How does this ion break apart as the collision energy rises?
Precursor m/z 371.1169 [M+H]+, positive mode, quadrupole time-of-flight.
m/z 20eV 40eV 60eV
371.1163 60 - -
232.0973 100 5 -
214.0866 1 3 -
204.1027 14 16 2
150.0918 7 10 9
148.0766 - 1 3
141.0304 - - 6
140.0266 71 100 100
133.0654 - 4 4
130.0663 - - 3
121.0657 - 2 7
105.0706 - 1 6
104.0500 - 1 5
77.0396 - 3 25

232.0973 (C13H14NO3+) dominates at low energy and 140.0266 (C7H7ClN+) at high energy.
Main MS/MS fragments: 232.0973 C13H14NO3+, 204.1027 C12H14NO2+, 150.0918 C9H12NO+, 140.0266 C7H7ClN+, 77.0396 C6H5+. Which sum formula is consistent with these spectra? C20H19ClN2O3. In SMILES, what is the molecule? O=C(C1CC(=O)N(c2ccccc2Cl)C1)N1CCc2ccc(O)cc2C1.
